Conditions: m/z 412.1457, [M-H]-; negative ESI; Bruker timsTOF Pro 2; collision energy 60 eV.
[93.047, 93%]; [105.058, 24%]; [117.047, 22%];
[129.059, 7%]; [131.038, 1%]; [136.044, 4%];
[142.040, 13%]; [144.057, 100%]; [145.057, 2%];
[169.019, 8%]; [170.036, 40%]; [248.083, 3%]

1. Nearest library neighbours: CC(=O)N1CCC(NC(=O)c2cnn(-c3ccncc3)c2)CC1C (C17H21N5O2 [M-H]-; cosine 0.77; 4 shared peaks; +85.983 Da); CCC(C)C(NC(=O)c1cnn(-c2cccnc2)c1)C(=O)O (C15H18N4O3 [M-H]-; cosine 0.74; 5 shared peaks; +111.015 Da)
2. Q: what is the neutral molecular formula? C20H23N5O3S
3. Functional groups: amide; sulfonamide; benzene ring; pyridine; pyrazole
4. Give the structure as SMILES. N(C(=O)c1cnn(-c2cccnc2)c1)c1ccc(C)c(S(=O)(=O)N(CC)CC)c1
